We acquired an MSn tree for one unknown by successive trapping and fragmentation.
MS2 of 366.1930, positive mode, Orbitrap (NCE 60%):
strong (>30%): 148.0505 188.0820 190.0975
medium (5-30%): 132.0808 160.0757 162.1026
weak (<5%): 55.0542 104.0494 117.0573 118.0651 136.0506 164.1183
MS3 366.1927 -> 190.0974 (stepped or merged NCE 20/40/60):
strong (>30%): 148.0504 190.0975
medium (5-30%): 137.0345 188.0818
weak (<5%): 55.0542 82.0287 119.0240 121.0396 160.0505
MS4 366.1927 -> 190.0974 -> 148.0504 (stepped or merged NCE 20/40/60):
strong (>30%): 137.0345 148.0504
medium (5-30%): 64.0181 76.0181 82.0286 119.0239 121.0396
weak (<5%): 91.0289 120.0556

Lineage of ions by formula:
C20H24N5O2+ -(C10H12N2O)-> C10H12N3O+ -(C3H6)-> C7H6N3O+
1. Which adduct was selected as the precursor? [M+H]+
2. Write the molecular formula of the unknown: C20H23N5O2
3. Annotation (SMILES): O=C(Nc1ccc(N2CCCC2)nc1)NC1CC(=O)N(c2ccccc2)C1
